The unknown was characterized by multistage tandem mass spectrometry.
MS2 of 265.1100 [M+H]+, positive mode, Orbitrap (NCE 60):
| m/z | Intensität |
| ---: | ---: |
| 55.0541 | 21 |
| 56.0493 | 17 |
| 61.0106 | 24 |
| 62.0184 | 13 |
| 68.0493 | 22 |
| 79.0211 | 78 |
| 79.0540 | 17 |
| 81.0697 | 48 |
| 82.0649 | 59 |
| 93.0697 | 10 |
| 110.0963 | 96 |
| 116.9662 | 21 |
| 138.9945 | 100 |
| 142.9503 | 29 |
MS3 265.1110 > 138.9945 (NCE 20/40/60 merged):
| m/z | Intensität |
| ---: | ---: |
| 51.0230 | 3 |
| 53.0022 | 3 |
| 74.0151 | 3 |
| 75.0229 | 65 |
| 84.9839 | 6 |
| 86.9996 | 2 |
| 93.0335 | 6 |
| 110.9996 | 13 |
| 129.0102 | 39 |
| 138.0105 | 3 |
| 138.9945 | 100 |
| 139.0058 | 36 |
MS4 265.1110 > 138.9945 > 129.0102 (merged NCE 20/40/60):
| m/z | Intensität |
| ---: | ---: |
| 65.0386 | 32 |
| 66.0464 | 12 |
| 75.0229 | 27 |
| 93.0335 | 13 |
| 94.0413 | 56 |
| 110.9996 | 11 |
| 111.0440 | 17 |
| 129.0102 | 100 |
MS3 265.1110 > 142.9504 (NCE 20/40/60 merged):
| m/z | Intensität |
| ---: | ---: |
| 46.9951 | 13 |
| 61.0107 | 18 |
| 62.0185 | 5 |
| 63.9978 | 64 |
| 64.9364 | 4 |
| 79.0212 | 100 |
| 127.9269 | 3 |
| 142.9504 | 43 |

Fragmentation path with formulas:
C14H18ClN2O+ -(C7H14N2)-> C7H4ClO+
Formula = C14H17ClN2O
Class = Benzoic acids and derivatives
Smiles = Clc1ccc(C(=O)NC2CN3CCC2CC3)cc1
